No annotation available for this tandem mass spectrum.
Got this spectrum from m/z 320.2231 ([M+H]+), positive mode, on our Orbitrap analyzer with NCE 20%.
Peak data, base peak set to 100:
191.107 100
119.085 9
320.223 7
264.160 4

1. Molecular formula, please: C19H29NO3
2. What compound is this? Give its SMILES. Cc1cc(C2OCCO2)c(C)cc1CNC1CCOC(C)(C)C1
